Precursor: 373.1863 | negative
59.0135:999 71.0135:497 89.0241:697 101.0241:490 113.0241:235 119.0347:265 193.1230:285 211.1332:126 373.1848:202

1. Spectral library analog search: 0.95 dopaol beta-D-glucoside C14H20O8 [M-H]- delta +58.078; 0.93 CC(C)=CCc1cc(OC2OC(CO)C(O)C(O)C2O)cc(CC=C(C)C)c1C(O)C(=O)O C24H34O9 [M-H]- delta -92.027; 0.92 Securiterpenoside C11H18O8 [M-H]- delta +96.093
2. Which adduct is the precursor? [M-H]-
3. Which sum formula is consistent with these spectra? C18H30O8
4. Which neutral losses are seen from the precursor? C6H12O6 (a hexose) to 193.1230
5. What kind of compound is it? Lipids and lipid-like molecules > Fatty Acyls > Fatty acyl glycosides
6. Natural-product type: Fatty acids / Octadecanoids
7. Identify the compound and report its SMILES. C1CC(CC(=O)O)C(CC=CCC)C1OC1OC(CO)C(O)C(O)C1O
8. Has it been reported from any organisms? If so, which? Perilla frutescens
9. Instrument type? Orbitrap ID-X
10. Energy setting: 30% (normalized)
